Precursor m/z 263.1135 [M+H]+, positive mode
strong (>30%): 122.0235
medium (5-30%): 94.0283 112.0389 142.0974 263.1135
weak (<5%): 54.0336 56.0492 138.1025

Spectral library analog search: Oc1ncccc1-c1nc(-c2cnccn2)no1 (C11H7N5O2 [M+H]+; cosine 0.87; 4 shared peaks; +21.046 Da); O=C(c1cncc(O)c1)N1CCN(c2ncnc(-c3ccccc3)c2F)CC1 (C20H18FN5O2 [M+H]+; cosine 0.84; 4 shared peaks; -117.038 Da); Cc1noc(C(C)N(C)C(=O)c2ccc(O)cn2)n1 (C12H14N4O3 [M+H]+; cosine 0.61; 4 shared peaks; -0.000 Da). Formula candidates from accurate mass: C12H14N4O3 (-1.4 ppm), C8H18F3N2O2P (+1.6 ppm), C11H18O7 (+3.7 ppm), C7H17F3N4OS (-4.9 ppm); 9 CHNOPSFCl formulas within 5 ppm. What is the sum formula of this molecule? C12H14N4O3. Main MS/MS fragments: 142.0974 C6H12N3O+, 122.0235 C6H4NO2+, 94.0283 C5H4NO+, 56.0492 C3H6N+, 54.0336 C3H4N+. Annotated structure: O=C(c1ccc(=O)[nH]c1)N1CCN2C(=O)NCC2C1. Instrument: Orbitrap ID-X. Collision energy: stepped or merged NCE 20/30/60.
